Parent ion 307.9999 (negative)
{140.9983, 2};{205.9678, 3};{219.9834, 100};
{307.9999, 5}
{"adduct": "[M-H]-", "candidate_formulas": "C10H12ClNO6S (-0.7 ppm), C9H4FN7O3S (-2.8 ppm), C9HF6N5O (-4.4 ppm), C7H9ClF4N3O2P (+4.8 ppm); 33 CHNOPSFCl formulas within 5 ppm", "formula": "C10H12ClNO6S", "fragments": "219.9834 C7H7ClNO3S-, 205.9678 C6H5ClNO3S-", "groups": "carboxylic acid, alcohol, methoxy, sulfonamide, benzene ring, aryl chloride", "smiles": "COc1cc(Cl)ccc1S(=O)(=O)NCC(O)C(=O)O", "instrument": "Orbitrap ID-X", "collision_energy": "30% (normalized)"}
